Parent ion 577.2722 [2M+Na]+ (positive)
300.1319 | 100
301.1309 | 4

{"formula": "C14H19N3O3", "instrument": "Bruker timsTOF Pro 2", "collision_energy": "40 eV", "ccs": "238.1"}
